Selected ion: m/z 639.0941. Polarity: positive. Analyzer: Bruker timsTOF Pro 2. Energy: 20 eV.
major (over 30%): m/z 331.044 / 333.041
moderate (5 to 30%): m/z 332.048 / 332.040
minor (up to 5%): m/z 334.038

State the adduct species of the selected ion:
[2M+Na]+
What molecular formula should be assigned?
C15H11ClF2N2O
Unsaturation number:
10
